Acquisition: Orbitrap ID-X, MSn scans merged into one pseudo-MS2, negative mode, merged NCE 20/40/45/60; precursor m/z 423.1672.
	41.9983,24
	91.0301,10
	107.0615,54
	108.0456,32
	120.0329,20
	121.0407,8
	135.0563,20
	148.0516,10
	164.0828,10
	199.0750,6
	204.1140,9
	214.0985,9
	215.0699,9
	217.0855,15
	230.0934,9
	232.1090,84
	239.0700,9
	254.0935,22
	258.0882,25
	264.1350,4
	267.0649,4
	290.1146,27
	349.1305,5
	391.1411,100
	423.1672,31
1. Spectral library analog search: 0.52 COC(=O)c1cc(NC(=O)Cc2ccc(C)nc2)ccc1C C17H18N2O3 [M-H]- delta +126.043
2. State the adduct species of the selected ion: [M-H]-
3. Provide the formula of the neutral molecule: C22H24N4O5
4. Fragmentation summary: 391.1411 C21H19N4O4-; 258.0882 C13H12N3O3-; 108.0456 C6H6NO-
5. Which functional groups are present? ester, amide, methoxy, benzene ring, piperidine, pyrimidine
6. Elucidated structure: COC(=O)C1CCN(C(=O)c2cn(C)c3c(=O)n(Cc4ccccc4)c(=O)[nH]c23)CC1
